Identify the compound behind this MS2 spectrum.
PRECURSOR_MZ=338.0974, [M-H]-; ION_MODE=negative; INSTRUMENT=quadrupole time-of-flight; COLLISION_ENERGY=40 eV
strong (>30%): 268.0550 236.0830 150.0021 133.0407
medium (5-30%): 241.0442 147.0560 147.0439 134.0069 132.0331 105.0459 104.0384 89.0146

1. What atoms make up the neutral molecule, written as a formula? C18H17N3O2S
2. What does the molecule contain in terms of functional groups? amide, nitrile, thioether, benzene ring, pyridine
3. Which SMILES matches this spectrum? C=CCSc1ccccc1NC(=O)Cn1ccc(C)c(C#N)c1=O
